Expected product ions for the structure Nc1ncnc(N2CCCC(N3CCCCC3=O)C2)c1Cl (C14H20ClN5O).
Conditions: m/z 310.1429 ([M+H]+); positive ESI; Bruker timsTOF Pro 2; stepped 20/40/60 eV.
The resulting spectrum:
310.1438, int 100 = C14H21ClN5O+ / 157.0279, int 55 = C5H6ClN4+ / 211.0753, int 49 = C9H12ClN4+ / 183.0434, int 18 = C7H8ClN4+ /
147.0668, int 6 = C7H7N4+ / 184.0639, int 5 = C8H11ClN3+ / 100.9902, int 4 / 100.0758, int 4 = C5H10NO+ /
169.0289, int 4 = C6H6ClN4+
